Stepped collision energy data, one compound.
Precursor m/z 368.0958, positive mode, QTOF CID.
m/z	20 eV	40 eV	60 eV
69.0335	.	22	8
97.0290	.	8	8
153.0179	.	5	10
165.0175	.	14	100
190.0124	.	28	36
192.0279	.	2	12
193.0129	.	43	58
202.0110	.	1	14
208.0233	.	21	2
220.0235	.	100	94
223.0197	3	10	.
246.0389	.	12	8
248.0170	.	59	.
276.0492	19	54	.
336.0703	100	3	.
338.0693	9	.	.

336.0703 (C16H15FNO4S+) rules the low-energy spectrum, and 165.0175 (C9H6FS+) rules the high-energy one.
Adduct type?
[M+H]+
Write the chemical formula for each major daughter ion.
336.0703 C16H15FNO4S+; 276.0492 C14H11FNO2S+; 248.0170 C12H7FNO2S+; 246.0389 C13H9FNOS+; 208.0233 C10H7FNOS+; 202.0110 C11H5FNS+; 192.0279 C10H7FNS+; 190.0124 C10H5FNS+
What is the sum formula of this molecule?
C17H18FNO5S
2D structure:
COCc1c(C(=O)NC2(C(=O)OC)CCOC2)sc2cccc(F)c12
Name:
methyl 3-[4-fluoro-3-(methoxymethyl)-1-benzothiophene-2-amido]oxolane-3-carboxylate
